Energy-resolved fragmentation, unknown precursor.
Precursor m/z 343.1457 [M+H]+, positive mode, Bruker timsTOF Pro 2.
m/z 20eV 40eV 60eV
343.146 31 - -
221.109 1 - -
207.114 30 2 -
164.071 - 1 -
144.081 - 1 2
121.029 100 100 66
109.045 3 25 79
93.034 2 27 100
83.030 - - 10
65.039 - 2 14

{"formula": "C19H19FN2O3", "name": "2-(2-fluorophenyl)-1-[4-(3-hydroxybenzoyl)piperazin-1-yl]ethan-1-one", "smiles": "O=C(Cc1ccccc1F)N1CCN(C(=O)c2cccc(O)c2)CC1"}
